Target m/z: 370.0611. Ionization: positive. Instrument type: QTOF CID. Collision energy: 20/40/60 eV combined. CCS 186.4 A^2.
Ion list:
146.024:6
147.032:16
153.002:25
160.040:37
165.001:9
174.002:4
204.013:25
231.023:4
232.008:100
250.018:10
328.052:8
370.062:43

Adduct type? [M+H]+
Which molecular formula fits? C16H11N5O4S
What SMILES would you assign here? Cc1nc(Cc2noc(-c3csc(-c4ccc5c(c4)OCO5)n3)n2)no1
